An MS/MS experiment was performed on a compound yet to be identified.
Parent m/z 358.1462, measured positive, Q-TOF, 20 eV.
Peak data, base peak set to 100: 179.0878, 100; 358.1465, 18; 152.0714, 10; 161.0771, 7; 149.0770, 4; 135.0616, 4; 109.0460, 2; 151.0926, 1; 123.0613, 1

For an [M+H]+ ion, the uncharged species has mass 358.1462 - 1.0073 = 357.1389 Da.
Mass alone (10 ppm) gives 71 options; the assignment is C20H20FNO4, error +3.6 ppm, RDBE 11.
Breaking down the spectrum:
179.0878 C11H12FO+, loss of C9H9NO3
161.0771 C11H10F+, loss of C9H11NO4
149.0770 C10H10F+, loss of C10H11NO4
135.0616 C9H8F+, loss of C11H13NO4
Fragmentation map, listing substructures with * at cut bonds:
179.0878 *C1(c2cccc(F)c2)CCOCC1
The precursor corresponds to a C20H20FNO4 species with structure c1(NC(=O)C2(c3cccc(F)c3)CCOCC2)cccc2c1OCCO2.
